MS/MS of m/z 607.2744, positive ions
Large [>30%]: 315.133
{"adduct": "[2M+Na]+", "formula": "C15H20N2O4", "instrument": "Bruker timsTOF Pro 2", "collision_energy": "20/40/60 eV combined", "ccs": "242.8"}
